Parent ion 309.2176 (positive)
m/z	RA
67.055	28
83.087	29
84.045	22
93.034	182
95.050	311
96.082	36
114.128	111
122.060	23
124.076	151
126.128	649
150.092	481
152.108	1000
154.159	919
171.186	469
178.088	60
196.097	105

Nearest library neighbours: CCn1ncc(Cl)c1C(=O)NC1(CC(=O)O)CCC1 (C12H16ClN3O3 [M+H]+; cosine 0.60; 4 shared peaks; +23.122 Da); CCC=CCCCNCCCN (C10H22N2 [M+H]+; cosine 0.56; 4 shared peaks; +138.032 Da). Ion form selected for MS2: [M+H]+. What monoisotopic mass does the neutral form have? 308.2100. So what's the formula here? C17H28N2O3. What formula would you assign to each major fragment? 171.186 C10H23N2+; 154.159 C10H20N+; 152.108 C9H14NO+; 150.092 C9H12NO+; 126.128 C8H16N+; 124.076 C7H10NO+; 95.050 C6H7O+; 93.034 C6H5O+. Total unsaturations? 5. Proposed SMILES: CC1CC(C)CN(CCCNC(=O)C2(C(=O)O)CC=CC2)C1. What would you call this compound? 1-{[3-(3,5-dimethylpiperidin-1-yl)propyl]carbamoyl}cyclopent-3-ene-1-carboxylic acid. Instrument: Bruker timsTOF Pro 2. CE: 40 eV. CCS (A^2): 172.0.
